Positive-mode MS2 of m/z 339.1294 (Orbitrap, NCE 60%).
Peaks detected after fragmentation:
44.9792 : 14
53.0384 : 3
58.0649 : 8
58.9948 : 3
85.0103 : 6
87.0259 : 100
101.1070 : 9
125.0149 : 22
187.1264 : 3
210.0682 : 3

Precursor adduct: [M+H]+
Proposed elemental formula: C17H23ClN2OS
Enter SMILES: O=C(Cc1ccccc1Cl)N1CCCN(C2CCSC2)CC1
